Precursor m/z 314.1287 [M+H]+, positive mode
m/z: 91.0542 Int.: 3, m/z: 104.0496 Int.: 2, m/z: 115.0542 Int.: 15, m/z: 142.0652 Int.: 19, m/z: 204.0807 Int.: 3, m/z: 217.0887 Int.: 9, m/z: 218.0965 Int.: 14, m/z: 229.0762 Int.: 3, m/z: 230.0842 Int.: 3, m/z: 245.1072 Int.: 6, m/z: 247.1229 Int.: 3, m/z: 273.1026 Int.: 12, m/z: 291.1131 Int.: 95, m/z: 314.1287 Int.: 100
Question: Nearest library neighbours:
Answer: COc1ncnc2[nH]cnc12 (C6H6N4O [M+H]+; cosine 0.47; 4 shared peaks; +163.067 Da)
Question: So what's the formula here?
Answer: C20H15N3O
Question: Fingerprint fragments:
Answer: 91.0542 = benzyl/tropylium
Question: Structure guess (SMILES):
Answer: N#CCC(=O)c1nn(-c2ccccc2)c2c1CCc1ccccc1-2
Question: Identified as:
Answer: 3-oxo-3-(1-phenyl-4,5-dihydro-1H-benzo[g]indazol-3-yl)propanenitrile
Question: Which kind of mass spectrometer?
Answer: Orbitrap ID-X
Question: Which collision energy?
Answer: stepped or merged NCE 20/30/60
